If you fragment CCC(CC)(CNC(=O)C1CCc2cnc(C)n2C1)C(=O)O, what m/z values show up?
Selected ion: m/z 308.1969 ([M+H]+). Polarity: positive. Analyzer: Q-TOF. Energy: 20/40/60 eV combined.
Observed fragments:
# S > 30 %
135.0920, 308.1974
# M 5–30 %
95.0615, 163.0870, 192.1135, 264.1347
